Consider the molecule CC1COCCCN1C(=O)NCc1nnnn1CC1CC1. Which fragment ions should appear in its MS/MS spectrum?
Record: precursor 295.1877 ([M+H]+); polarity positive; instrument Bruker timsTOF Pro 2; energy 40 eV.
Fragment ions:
# m/z | relative abundance | annotation
180.0883 | 0.06 | C7H10N5O+
142.0869 | 0.10 | C7H12NO2+
116.1074 | 1.00 | C6H14NO+
98.0969 | 0.10 | C6H12N+
88.0760 | 0.08 | C4H10NO+
86.0603 | 0.06 | C4H8NO+
84.0450 | 0.75 | C4H6NO+
Ion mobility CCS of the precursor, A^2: 170.9
